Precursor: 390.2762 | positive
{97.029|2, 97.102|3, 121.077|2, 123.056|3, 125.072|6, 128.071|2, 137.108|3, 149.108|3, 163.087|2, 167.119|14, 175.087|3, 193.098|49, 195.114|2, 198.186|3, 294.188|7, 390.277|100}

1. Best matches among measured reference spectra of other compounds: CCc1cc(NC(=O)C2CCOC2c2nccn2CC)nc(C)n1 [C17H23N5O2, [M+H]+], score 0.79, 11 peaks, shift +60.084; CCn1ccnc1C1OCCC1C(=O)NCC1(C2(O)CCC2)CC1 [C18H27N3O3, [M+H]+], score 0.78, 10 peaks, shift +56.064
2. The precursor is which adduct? [M+H]+
3. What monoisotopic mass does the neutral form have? 389.2678
4. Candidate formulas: C19H36FN3O4 (-0.2 ppm), C15H35N9OS (+1.0 ppm), C22H35N3O3 (+2.8 ppm), C12H33F2N9O3 (+3.8 ppm), C14H34F3N7O2 (-9.5 ppm); 22 CHNOPSFCl formulas within 10 ppm
5. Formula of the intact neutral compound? C22H35N3O3
6. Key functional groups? amide, imidazole
7. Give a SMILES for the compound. C1(CN(C(=O)C2CCOC2c2nccn2CC)C2CCC(C)CC2)CCCO1
8. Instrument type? Bruker timsTOF Pro 2
9. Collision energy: 20/40/60 eV combined
10. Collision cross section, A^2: 195.1
